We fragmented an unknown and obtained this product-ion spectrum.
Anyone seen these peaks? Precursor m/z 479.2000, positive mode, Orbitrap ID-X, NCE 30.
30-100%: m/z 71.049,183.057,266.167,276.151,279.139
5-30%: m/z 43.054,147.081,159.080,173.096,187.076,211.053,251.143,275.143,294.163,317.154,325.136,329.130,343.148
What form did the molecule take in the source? [M+H]+. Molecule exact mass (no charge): 478.1922. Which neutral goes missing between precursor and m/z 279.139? C10H13ClO2. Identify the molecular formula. C26H32ClFO5. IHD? 10. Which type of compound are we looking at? Pregnane steroids. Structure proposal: CCCC(=O)OC1(C(=O)CCl)C(C)CC2C3CCC4=CC(=O)C=CC4(C)C3(F)C(=O)CC21C. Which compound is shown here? clobetasone butyrate.
